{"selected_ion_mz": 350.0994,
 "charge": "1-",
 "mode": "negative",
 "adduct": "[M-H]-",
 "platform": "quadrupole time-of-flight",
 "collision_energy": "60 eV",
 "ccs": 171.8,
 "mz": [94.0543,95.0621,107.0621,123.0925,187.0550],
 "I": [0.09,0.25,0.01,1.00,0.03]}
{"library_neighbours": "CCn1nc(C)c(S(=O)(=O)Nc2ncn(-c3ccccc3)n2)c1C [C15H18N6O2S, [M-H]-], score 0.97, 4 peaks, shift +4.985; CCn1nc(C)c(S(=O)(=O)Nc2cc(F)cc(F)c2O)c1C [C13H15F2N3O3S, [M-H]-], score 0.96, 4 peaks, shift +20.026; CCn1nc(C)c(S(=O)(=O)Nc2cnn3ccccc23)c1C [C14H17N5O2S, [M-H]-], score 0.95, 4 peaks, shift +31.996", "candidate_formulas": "C13H19F2N3O4S (+0.7 ppm), C14H23FNO4PS (-0.8 ppm), C12H18FN3O8 (-3.2 ppm), C9H22ClN3O9 (+6.3 ppm), C8H17ClF3N7O3 (+9.5 ppm); 92 CHNOPSFCl formulas within 10 ppm", "formula": "C13H19F2N3O4S", "fragments": "123.0925 C7H11N2-", "name": "1-[(1-ethyl-3,5-dimethyl-1H-pyrazol-4-yl)sulfonyl]-3,3-difluoropiperidine-4-carboxylic acid", "smiles": "CCn1nc(C)c(S(=O)(=O)N2CCC(C(=O)O)C(F)(F)C2)c1C"}
